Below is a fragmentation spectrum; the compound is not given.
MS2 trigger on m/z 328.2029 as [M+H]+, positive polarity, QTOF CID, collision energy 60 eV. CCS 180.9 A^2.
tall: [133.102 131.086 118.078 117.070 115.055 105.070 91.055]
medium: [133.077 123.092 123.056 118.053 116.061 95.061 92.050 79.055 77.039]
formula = C19H25N3O2
smiles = Cc1cccc(C(C)NC(=O)c2cn(C)nc2C2CCOC2)c1C
name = N-[1-(2,3-dimethylphenyl)ethyl]-1-methyl-3-(oxolan-3-yl)-1H-pyrazole-4-carboxamide
